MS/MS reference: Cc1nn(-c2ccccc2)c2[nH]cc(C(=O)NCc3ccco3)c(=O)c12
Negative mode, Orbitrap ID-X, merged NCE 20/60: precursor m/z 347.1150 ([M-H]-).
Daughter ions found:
strong (>30%): 347.115 224.083
medium (5-30%): 249.079 96.045
weak (<5%): 267.089 223.075 222.067 208.052 181.053 155.061 148.052 66.034
